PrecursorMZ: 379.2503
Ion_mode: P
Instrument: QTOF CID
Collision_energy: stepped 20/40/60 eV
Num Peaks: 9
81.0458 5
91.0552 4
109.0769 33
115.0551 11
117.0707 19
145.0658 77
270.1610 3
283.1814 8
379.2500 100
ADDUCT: [M+H]+
NEUTRAL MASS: 378.2420
PRECURSOR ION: C23H31N4O+
FRAGMENTS: 145.0658 C10H9O+; 117.0707 C9H9+; 109.0769 C6H9N2+
DIAGNOSTIC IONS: 91.0552 = benzyl/tropylium
FORMULA: C23H30N4O
RDBE: 11
GROUPS: amide, secondary amine, benzene ring, piperidine, imidazole
SMILES: CCn1ccnc1CN(C(=O)c1ccc2c(c1)CCC2)C1CC12CCNCC2
